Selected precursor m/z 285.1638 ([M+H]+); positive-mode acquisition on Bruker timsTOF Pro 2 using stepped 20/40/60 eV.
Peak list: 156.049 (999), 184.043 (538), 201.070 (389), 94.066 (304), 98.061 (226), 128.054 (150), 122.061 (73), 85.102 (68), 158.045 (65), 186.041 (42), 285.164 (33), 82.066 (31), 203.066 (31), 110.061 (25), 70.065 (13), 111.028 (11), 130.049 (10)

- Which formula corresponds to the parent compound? C14H24N2O2S
- Proposed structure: CCC(C)(CC)NC(=O)C1CSC2(C)CCC(=O)N12
